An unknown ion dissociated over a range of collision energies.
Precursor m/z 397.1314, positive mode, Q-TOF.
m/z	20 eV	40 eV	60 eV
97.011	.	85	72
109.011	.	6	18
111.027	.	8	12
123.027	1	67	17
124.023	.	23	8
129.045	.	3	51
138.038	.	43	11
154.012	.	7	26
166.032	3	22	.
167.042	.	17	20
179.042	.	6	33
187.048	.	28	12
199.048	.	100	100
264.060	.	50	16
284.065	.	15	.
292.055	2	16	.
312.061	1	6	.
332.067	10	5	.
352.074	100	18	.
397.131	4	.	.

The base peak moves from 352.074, C16H13F3N3OS+, at the lowest energy to 199.048, C9H6F3N2+, at the highest.
1. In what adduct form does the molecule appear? [M+H]+
2. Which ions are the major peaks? 352.074 C16H13F3N3OS+, 292.055 C16H10N3OS+, 199.048 C9H6F3N2+, 187.048 C8H6F3N2+, 179.042 C9H5F2N2+, 167.042 C8H5F2N2+, 166.032 C8H8NOS+, 138.038 C7H8NS+
3. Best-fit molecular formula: C18H19F3N4OS
4. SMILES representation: CN(C)C(CNC(=O)Cn1c(C(F)(F)F)nc2ccccc21)c1cccs1
5. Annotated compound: N-[2-(dimethylamino)-2-(thiophen-2-yl)ethyl]-2-[2-(trifluoromethyl)-1H-1,3-benzodiazol-1-yl]acetamide
